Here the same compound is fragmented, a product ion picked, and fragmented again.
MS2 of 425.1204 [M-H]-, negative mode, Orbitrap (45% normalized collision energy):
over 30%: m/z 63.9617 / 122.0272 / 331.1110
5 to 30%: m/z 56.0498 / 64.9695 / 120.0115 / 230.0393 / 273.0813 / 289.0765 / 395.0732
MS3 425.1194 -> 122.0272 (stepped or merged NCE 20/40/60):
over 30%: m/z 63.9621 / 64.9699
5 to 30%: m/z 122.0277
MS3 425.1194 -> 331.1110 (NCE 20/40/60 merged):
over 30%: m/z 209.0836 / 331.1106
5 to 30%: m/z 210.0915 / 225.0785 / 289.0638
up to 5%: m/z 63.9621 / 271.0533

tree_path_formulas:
C19H25N2O5S2- -(C16H17NO3S)-> C3H8NO2S-
Predicted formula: C19H26N2O5S2. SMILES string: COc1ccc(-c2ccc(S(=O)(=O)NC(C)C)cc2)c(S(=O)(=O)NC(C)C)c1. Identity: N~2~,N~4~'-diisopropyl-4-methoxy[1,1'-biphenyl]-2,4'-disulfonamide.
